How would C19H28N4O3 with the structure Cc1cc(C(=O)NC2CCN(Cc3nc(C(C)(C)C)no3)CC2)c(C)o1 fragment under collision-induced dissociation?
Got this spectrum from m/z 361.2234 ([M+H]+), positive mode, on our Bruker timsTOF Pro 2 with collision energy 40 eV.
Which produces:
strong (>30%) | 123.0446 [C7H7O2+]
medium (5-30%) | 192.1028 [C11H14NO2+], 235.1451 [C13H19N2O2+]
Ion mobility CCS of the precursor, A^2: 195.4
